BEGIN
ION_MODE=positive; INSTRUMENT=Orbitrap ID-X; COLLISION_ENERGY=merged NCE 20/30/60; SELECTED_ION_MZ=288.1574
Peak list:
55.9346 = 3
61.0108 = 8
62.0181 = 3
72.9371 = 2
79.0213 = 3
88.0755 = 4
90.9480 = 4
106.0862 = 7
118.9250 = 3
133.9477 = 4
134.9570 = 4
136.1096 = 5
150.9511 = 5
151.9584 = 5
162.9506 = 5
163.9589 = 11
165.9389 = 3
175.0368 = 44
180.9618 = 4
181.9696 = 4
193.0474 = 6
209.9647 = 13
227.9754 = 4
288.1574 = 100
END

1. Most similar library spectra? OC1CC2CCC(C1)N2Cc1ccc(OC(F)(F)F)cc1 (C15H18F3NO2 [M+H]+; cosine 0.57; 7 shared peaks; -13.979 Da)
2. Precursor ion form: [M+Na]+
3. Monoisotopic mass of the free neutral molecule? 265.1678
4. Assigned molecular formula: C15H23NO3
5. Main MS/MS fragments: 175.0368 C8H8NaO3+; 136.1096 C7H15NNa+
6. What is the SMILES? CC1CCC(NC(=O)C2CC=CCC2C(=O)O)CC1
